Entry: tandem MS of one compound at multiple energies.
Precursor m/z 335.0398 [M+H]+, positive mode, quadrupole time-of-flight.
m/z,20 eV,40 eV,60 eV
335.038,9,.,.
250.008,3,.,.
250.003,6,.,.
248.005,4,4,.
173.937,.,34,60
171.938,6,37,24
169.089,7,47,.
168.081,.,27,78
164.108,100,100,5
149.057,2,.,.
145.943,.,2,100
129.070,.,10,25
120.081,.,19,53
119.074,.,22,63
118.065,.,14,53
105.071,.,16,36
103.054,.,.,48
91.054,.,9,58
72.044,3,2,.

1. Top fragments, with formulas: 171.938 C5H3BrNO+; 164.108 C10H14NO+; 129.070 C10H9+; 120.081 C8H10N+; 119.074 C8H9N+; 118.065 C8H8N+; 105.071 C8H9+; 103.054 C8H7+
2. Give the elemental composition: C15H15BrN2O2
3. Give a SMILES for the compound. c1ccccc1C1CN(C(=O)c2cc(Br)c[nH]2)CCO1
4. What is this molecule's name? 4-(4-bromo-1H-pyrrole-2-carbonyl)-2-phenylmorpholine
